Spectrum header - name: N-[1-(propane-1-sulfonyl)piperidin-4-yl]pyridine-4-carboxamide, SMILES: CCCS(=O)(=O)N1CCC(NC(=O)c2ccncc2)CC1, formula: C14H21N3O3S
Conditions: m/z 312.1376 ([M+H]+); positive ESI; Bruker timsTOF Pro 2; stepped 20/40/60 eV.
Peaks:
strong (>30%): 312.138
medium (5-30%): 79.042 80.049 82.065 84.081 106.030 123.056
CCS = 174.0
